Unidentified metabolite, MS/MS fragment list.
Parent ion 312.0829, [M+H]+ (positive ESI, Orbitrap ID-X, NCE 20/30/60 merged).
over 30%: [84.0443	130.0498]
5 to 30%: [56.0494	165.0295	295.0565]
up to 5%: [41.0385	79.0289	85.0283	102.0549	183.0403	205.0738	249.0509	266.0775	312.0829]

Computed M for [M+H]+: 312.0829 - 1.0073 = 311.0756
There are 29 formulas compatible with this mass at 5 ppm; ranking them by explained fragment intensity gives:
C12H13N3O7 +0.9 ppm, 100%
C11H19FNO4PS -0.1 ppm, 98%
C10H15F2N3O4S +1.6 ppm, 95%
C12H19ClFNO3S -0.6 ppm, 93%
C13H9N7O3 -3.4 ppm, 92%
Tied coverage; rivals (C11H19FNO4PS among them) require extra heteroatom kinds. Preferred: C12H13N3O7, +0.9 ppm, RDBE 8.
My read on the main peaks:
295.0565 C12H11N2O7+, loss of ammonia (H3N)
266.0775 C11H12N3O5+, loss of formic acid (or H2O + CO) (CH2O2)
165.0295 C7H5N2O3+, loss of C5H9NO4
130.0498 C5H8NO3+, loss of C7H6N2O4
102.0549 C4H8NO2+, loss of C8H6N2O5
84.0443 C4H6NO+, loss of C8H8N2O6
56.0494 C3H6N+, loss of C9H8N2O7
41.0385 C3H5+, loss of C9H9N3O7
What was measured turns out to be NC(CCC(=O)Nc1ccc([N+](=O)[O-])c(C(=O)O)c1)C(=O)O, i.e. C12H13N3O7.
